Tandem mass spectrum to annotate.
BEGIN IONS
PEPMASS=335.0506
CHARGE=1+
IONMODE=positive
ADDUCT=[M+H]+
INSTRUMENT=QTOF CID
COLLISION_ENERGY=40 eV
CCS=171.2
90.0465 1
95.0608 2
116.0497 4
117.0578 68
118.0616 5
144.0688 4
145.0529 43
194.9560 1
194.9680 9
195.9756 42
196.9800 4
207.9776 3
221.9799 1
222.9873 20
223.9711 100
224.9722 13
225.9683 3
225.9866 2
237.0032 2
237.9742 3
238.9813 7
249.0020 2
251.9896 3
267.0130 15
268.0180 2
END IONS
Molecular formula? C14H15BrN4O
Which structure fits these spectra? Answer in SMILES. O=C(NCCn1cccn1)c1cc(Br)cnc1C1CC1
Which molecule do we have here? 5-bromo-2-cyclopropyl-N-[2-(1H-pyrazol-1-yl)ethyl]pyridine-3-carboxamide
